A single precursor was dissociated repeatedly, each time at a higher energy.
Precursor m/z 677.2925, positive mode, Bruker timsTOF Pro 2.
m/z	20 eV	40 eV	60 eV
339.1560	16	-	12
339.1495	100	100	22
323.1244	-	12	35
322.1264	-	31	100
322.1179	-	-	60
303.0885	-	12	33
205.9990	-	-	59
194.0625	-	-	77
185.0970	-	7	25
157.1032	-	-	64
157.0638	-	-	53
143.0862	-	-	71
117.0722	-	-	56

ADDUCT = [2M+H]+
FRAGMENTS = 157.0638 C11H9O+
FORMULA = C20H19FN2O2
SMILES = NC(=O)c1cc(NC(=O)C2CC23CCCc2ccccc23)ccc1F
